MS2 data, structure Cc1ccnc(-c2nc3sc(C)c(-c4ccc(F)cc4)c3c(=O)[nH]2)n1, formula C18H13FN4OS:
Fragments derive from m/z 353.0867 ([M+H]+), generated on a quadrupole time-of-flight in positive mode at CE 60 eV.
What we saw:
- intense, > 30 %: 93.045; 120.056; 146.053; 172.056; 173.063; 189.018; 191.022; 201.059
- moderate, 5–30 %: 145.046; 147.061; 164.010; 179.034; 200.052; 217.013; 219.016; 234.039
